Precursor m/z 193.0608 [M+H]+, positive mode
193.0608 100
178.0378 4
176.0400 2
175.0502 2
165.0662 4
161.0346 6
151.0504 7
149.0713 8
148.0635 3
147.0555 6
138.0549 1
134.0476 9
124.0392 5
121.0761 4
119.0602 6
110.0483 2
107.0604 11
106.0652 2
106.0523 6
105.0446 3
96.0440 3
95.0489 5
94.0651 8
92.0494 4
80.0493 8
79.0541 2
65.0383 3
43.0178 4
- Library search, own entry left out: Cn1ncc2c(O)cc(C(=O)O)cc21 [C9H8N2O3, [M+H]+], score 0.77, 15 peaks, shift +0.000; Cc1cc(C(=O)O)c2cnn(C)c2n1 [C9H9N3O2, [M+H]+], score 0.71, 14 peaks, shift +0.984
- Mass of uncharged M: 192.0535
- Molecular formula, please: C9H8N2O3
- Candidate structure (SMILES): Cn1c(=O)[nH]c2ccc(C(=O)O)cc21
- Which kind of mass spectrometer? Orbitrap ID-X
- Which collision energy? NCE 20/45/60 merged
